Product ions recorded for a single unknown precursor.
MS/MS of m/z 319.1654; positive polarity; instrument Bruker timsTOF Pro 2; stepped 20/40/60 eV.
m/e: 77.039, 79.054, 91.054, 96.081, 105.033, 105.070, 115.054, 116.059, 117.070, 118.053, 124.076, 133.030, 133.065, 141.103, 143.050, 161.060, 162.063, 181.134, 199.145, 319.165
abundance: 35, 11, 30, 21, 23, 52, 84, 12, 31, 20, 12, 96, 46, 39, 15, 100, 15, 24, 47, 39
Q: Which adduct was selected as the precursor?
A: [M+H]+
Q: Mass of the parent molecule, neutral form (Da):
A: 318.1580
Q: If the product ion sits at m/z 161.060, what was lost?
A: C7H14N2O2
Q: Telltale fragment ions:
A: 105.033 = benzoyl; 77.039 = phenyl
Q: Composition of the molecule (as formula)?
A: C17H22N2O4
Q: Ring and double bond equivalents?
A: 8
Q: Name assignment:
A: 2-[1-(2-cyclopropoxybenzoyl)-3-hydroxypiperidin-3-yl]acetamide
Q: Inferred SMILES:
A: c1(OC2CC2)ccccc1C(=O)N1CCCC(O)(CC(N)=O)C1
